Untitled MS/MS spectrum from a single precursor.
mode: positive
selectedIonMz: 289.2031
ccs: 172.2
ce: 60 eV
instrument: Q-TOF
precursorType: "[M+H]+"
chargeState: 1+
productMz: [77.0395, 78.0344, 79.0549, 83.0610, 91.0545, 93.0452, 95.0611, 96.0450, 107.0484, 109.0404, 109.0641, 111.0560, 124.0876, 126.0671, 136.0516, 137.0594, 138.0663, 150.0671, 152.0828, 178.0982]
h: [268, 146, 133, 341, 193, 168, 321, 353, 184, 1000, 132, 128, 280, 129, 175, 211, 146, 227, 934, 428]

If [M+H]+ is correct, the neutral compound is 289.2031 - 1.0073 = 288.1958 Da.
Candidates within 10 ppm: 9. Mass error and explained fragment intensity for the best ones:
C13H25FN4O2 -1.1 ppm, 31%
C16H24N4O +2.8 ppm, 98%
C9H21FN10 +8.2 ppm, 39%
C13H28N4OS -8.9 ppm, 31%
Since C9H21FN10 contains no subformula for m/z 109.0404, and C16H24N4O yields C5H5N2O+, the latter is preferred.
Taking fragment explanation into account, C16H24N4O ranks highest (+2.8 ppm; RDBE 7).
Sub-formulas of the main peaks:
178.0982 C9H12N3O+, loss of C7H13N
152.0828 C7H10N3O+, loss of C9H15N
109.0404 C5H5N2O+, loss of C11H20N2
95.0611 C5H7N2+, loss of C11H18N2O
83.0610 C4H7N2+, loss of C12H18N2O
Suggested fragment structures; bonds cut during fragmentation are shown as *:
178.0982 *CCN(CC*)c1nccc(OC)n1
109.0404 *c1nccc(OC)n1
95.0611 *CN1CCN(*)CC1
83.0610 *N1CCN(*)CC1
Correct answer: C=CC1(CN2CCN(c3nccc(OC)n3)CC2)CCC1 with formula C16H24N4O
